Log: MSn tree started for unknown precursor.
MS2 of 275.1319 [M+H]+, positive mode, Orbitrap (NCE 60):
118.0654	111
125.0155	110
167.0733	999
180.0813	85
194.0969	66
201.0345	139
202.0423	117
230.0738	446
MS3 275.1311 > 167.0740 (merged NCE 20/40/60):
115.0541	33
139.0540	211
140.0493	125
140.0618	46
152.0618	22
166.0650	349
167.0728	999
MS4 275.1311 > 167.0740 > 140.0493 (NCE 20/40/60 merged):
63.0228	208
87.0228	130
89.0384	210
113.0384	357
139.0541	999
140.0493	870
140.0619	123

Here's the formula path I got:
C16H20ClN2+ -(C4H11ClN)-> C12H9N+ -(C2H3)-> C10H6N+
Q: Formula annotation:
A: C16H19ClN2
Q: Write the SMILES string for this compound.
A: c1cc(C(CCN(C)C)c2ccccn2)ccc1Cl
Q: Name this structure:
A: Dexchlorpheniramine
